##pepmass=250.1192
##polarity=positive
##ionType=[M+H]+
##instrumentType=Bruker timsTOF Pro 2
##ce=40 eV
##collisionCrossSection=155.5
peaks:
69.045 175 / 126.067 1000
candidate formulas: C12H15N3O3 (+2.3 ppm), C7H15F4N3O2 (+7.6 ppm), C10H12FN7 (-7.6 ppm), C12H18ClF2N (+9.4 ppm); 10 CHNOPSFCl formulas within 10 ppm
formula: C12H15N3O3
fragments: 126.067 C5H8N3O+
smiles: COc1cccc(OCCn2ncn(C)c2=O)c1
